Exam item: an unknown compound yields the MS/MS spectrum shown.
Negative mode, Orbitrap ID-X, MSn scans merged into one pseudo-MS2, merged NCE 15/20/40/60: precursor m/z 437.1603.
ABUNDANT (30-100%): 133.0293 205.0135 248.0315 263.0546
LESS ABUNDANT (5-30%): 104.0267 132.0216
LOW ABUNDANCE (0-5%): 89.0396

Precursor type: [M-H]-. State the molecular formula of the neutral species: C25H26O7. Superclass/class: Fatty acid esters. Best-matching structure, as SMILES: COC(=O)C1(Cc2ccc(O)c(CC=C(C)C)c2)OC(=O)C(OC)=C1c1ccc(O)cc1. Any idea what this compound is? 2-O-methylbutyrolactone I.
